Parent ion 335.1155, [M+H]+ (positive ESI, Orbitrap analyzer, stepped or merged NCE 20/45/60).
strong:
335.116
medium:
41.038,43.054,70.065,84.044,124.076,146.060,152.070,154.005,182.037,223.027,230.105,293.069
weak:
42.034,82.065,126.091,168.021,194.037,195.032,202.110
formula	C17H19ClN2O3
smiles	Cc1nc(C(C)C)oc1C(=O)N1CC(C)Oc2c(Cl)cccc21
